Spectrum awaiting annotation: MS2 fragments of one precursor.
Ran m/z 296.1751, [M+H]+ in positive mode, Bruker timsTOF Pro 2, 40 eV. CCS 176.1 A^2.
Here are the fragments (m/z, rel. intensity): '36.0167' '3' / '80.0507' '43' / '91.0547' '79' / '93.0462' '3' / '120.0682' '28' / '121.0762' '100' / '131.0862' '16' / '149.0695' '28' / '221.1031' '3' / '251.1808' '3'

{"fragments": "121.0762 C7H9N2+, 91.0547 C7H7+, 80.0507 C5H6N+", "formula": "C18H21N3O", "smiles": "Cn1ncc(C(=O)NCC2CC2c2ccccc2)c1C1CC1"}
